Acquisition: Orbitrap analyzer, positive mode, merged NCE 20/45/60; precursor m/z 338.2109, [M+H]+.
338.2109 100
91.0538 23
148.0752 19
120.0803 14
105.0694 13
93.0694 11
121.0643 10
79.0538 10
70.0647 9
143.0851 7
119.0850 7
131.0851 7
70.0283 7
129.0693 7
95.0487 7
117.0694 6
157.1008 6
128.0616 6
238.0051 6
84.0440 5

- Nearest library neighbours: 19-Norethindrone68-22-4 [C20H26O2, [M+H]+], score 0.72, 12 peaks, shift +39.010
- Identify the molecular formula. C22H27NO2
- What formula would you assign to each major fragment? 148.0752 C9H10NO+; 143.0851 C11H11+; 121.0643 C8H9O+; 120.0803 C8H10N+; 105.0694 C8H9+; 93.0694 C7H9+; 91.0538 C7H7+; 79.0538 C6H7+
- Anyone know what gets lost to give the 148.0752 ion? C13H18O
- So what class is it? Lipids and lipid-like molecules > Steroids and steroid derivatives > Estrane steroids
- Identified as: Danatrol
- Structural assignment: C#CC1(O)CCC2C3CCC4=Cc5oncc5CC4(C)C3CCC21C
